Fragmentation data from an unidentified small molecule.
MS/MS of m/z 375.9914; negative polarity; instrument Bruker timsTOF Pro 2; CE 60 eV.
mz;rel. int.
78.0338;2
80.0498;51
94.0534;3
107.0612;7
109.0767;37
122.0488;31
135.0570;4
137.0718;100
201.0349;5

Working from [M-H]-: M = 375.9914 + 1.0073 = 376.9987 Da.
Mass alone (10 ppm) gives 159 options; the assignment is C13H13Cl2N3O4S, error -4.5 ppm, RDBE 8.
Which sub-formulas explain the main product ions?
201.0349 C7H9N2O3S-, loss of C6H3Cl2NO
137.0718 C7H9N2O-, loss of C6H3Cl2NO3S
135.0570 C7H7N2O-, loss of C6H5Cl2NO3S
109.0767 C6H9N2-, loss of C7H3Cl2NO4S
107.0612 C6H7N2-, loss of C7H5Cl2NO4S
94.0534 C5H6N2-, loss of C8H6Cl2NO4S
80.0498 C5H6N-, loss of C8H6Cl2N2O4S
Substructures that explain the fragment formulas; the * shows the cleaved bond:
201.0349 *S(=O)(=O)c1cc(C(=O)NC)n(C)c1
137.0718 *c1cc(C(=O)NC)n(C)c1
135.0570 *c1cc(C(=O)NC)n(C)c1
80.0498 *c1cc(*)n(C)c1
Note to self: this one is CNC(=O)c1cc(S(=O)(=O)Nc2cc(Cl)c(Cl)cc2O)cn1C, C13H13Cl2N3O4S.
